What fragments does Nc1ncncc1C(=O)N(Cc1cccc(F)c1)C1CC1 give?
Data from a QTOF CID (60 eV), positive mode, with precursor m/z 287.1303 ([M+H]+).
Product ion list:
minor [<5%]: [121.052; 122.072; 200.062]
moderate [5-30%]: [68.014; 83.030; 94.041; 95.025; 95.048; 122.036; 136.051; 163.062]
major [>30%]: [109.045]
Collision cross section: 167.4
